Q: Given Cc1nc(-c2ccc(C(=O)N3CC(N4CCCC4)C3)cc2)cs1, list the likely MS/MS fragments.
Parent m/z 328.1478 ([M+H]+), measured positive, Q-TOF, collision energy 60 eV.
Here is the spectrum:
|Product m/z|RA|Annotation|
|---:|---:|---:|
|84.081|5|C5H10N+|
|89.039|40|C7H5+|
|110.097|15|C7H12N+|
|130.065|6|C9H8N+|
|133.011|34||
|147.027|7||
|159.014|9|C9H5NS+|
|173.029|10|C10H7NS+|
|174.038|100|C10H8NS+|
|202.033|13|C11H8NOS+|
